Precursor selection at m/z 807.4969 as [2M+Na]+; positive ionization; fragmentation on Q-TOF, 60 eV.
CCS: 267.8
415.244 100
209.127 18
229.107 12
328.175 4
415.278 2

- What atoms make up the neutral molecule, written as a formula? C19H32N6O3
- Top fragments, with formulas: 328.175 C15H23N5NaO2+, 209.127 C9H18N2NaO2+
- Best-matching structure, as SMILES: OC1(CC(=O)N(C)C)CCCN(C(=O)NC2CCc3nnc(C(C)C)n3C2)C1
